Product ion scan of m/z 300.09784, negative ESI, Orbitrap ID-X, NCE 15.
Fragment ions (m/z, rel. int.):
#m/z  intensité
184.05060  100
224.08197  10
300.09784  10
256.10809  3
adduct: [M-H]-
formula: C15H15N3O4
fragments: 256.10809 C14H14N3O2-; 224.08197 C13H10N3O-
smiles: C(CCn1c(C(=O)O)cc2c(=O)n3ccccc3nc21)OC
